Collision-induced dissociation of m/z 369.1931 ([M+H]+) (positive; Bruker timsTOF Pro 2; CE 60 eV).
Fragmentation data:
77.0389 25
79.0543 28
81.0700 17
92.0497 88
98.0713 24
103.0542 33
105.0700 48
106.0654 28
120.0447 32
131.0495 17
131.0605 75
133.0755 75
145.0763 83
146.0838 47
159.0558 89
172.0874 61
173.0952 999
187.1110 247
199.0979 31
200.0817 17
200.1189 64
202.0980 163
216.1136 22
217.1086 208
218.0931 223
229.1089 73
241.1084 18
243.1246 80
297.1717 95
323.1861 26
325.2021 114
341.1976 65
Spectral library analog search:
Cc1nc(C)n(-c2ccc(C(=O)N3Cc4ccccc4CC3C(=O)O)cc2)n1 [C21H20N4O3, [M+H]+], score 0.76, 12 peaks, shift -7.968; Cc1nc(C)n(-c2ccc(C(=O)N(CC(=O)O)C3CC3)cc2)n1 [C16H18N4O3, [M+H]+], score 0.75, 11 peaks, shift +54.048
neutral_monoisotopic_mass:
368.1848
MolecularFormula:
C20H24N4O3
Enter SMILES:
Cc1nc(C)n(-c2ccc(C(=O)N3C(C(=O)O)CC4CCCCC43)cc2)n1
